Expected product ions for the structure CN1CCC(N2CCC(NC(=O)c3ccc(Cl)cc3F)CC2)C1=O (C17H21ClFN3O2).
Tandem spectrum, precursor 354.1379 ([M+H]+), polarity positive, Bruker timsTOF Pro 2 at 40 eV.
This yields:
        m/z  intensidad
-----------------------
    70.0653           3
    82.0645           5
    83.0730           5
    99.0922          29
   110.0967          39
   112.1124           3
   122.0965           4
   127.0869         100
   153.1389           3
   156.9854          24
   179.1180           3
   181.1339          29
   212.0271           4
   226.0428          13
   240.0591          11
   283.1006          40
CCS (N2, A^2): 182.9
